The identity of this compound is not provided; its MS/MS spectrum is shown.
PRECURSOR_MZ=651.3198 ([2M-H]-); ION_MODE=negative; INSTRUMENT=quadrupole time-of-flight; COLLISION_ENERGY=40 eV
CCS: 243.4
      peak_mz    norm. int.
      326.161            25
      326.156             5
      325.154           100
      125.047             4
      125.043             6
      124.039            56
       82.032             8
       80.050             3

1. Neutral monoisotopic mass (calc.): 326.1630
2. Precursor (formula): C38H43N4O6-
3. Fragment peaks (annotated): 124.039 C6H6NO2-
4. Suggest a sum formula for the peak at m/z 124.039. C6H6NO2-
5. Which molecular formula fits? C19H22N2O3
6. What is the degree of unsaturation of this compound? 10
7. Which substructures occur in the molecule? amide; benzene ring; pyridine
8. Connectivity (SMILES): Cc1cc(O)cc(=O)n1CCC(=O)NC1c2ccccc2CC1C
